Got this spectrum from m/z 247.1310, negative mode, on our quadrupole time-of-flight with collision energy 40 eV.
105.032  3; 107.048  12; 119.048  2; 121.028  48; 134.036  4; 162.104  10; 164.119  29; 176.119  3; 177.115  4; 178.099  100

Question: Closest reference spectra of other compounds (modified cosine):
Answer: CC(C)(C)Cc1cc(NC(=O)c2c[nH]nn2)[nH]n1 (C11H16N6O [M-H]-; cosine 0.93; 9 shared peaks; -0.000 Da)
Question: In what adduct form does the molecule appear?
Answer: [M-H]-
Question: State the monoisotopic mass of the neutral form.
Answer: 248.1386
Question: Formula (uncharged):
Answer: C11H16N6O
Question: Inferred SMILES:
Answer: CC(C)CCc1cc(NC(=O)c2c[nH]nn2)[nH]n1
